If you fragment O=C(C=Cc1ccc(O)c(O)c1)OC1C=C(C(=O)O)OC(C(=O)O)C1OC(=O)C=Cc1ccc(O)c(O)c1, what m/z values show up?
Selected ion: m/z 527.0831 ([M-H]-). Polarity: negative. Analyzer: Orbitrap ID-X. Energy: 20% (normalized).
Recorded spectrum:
High (over 30%): m/z 185.0089 [C7H5O6-] 203.0193 [C7H7O7-] 365.0493 [C16H13O10-]
Mid (5 to 30%): m/z 179.0349 [C9H7O4-]
Low (up to 5%): m/z 69.0345
